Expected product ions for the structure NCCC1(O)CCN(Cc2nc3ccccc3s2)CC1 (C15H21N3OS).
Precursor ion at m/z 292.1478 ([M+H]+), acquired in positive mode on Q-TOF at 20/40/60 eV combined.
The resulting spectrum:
peakList = [(96.0813, 7, "C6H10N+"), (98.0970, 49, "C6H12N+"), (110.0969, 86, "C7H12N+"), (114.0918, 16, "C6H12NO+"), (139.1234, 16, "C8H15N2+"), (148.0221, 100, "C8H6NS+"), (157.1340, 58, "C8H17N2O+"), (177.0487, 82, "C9H9N2S+"), (191.0637, 10, "C10H11N2S+"), (231.0953, 9, "C13H15N2S+"), (245.1113, 31, "C14H17N2S+"), (274.1379, 46, "C15H20N3S+"), (275.1223, 7, "C15H19N2OS+"), (292.1482, 52, "C15H22N3OS+")]
Collision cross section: 170.6
